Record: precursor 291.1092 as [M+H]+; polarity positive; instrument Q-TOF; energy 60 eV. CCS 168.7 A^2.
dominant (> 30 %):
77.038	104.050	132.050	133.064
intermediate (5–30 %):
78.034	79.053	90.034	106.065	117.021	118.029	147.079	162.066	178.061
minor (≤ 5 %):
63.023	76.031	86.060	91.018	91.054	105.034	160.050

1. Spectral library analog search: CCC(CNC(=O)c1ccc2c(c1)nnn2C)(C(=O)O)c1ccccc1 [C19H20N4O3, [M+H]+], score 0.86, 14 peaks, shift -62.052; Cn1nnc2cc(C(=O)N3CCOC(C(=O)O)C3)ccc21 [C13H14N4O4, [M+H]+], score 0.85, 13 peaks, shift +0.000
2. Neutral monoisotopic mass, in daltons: 290.1015
3. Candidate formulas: C13H20ClFN2S (-0.2 ppm), C13H14N4O4 (+1.4 ppm), C13H14F4N2O (-7.9 ppm); 36 CHNOPSFCl formulas within 10 ppm
4. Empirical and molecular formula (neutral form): C13H14N4O4
5. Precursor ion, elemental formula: C13H15N4O4+
6. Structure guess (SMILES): Cn1nnc2cc(C(=O)N3CCOCC3C(=O)O)ccc21
